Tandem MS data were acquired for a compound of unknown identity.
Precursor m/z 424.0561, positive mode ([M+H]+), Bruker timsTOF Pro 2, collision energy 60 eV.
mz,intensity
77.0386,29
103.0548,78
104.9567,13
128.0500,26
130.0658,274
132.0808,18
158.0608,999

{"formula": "C18H18ClN3O3S2", "smiles": "O=S(=O)(c1ccc(Cl)s1)N1CCN(C(=O)c2cn(C)c3ccccc23)CC1", "name": "3-{4-[(5-chlorothiophen-2-yl)sulfonyl]piperazine-1-carbonyl}-1-methyl-1H-indole"}
